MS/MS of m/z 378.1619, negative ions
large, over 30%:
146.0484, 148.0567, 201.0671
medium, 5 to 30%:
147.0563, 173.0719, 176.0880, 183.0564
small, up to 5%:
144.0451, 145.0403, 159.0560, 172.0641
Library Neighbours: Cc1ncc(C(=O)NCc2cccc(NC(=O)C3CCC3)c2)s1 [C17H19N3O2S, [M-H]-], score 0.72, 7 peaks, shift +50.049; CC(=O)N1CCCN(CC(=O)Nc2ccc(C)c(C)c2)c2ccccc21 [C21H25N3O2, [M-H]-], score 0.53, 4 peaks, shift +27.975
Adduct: [M-H]-
Candidate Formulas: C22H22FN3O2 (-1.1 ppm), C18H31Cl2NO3 (+2.8 ppm), C24H26ClNO (-2.9 ppm), C17H31ClNO4P (+3.3 ppm); 36 CHNOPSFCl formulas within 5 ppm
Formula: C22H22FN3O2
Precursor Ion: C22H21FN3O2-
Fragments: 201.0671 C11H9N2O2-; 173.0719 C10H9N2O-; 148.0567 C9H7FN-; 147.0563 C8H7N2O-; 146.0484 C8H6N2O-
Smiles: O=C(CCCc1ccc2[nH]c(=O)[nH]c2c1)N1CC2(CCC2)c2c(F)cccc21
Instrument: Orbitrap ID-X
Collision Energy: NCE 60
